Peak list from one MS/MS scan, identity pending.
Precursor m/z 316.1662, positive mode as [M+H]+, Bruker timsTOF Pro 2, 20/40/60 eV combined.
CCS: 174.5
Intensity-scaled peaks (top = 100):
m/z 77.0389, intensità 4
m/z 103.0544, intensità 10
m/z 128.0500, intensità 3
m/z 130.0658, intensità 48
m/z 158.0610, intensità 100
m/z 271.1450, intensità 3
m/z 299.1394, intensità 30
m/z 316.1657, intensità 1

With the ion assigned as [M+H]+, the free molecule has mass 316.1662 - 1.0073 = 315.1589.
34 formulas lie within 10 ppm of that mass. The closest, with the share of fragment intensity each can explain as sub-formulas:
C8H23FN7O3P +1.7 ppm, 93%
C17H21N3O3 +2.0 ppm, 100%
C8H26N7O2PS -5.4 ppm, 76%
The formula C17H21N3O3 best accounts for the observed fragments, at +2.0 ppm and RDBE 9.
Peak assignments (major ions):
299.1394 C17H19N2O3+, loss of ammonia (H3N)
158.0610 C10H8NO+, loss of C7H14N2O2
130.0658 C9H8N+, loss of C8H14N2O3
128.0500 C9H6N+, loss of C8H16N2O3
77.0389 C6H5+, loss of C11H17N3O3; phenyl
Output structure Cn1ccc2c(C(=O)NCC3(C(N)=O)CCOCC3)cccc21, formula C17H21N3O3.
